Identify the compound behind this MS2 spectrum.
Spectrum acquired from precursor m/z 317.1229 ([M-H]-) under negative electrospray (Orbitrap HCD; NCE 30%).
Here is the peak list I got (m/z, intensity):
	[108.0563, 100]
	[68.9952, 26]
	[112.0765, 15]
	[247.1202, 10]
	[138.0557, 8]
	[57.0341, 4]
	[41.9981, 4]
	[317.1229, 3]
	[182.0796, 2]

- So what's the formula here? C13H17F3N4O2
- What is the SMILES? Cc1nccc(NC(=O)N2CCCC(O)(C(F)(F)F)CC2)n1
